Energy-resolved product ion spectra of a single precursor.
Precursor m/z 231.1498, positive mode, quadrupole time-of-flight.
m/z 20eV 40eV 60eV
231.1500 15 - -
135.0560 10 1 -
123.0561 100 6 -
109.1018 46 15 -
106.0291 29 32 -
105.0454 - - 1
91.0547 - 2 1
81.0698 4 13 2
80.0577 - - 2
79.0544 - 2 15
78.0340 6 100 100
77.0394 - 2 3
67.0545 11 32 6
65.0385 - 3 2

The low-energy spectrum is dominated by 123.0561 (C6H7N2O+), the high-energy spectrum by 78.0340 (C5H4N+).
Question: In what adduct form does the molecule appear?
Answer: [M+H-H2O]+
Question: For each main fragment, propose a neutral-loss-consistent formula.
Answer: 135.0560 C7H7N2O+; 123.0561 C6H7N2O+; 109.1018 C8H13+; 106.0291 C6H4NO+; 81.0698 C6H9+; 79.0544 C6H7+; 78.0340 C5H4N+; 67.0545 C5H7+
Question: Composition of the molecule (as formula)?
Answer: C14H20N2O2
Question: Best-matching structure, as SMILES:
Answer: O=C(NCC1(O)CCCCCC1)c1ccccn1
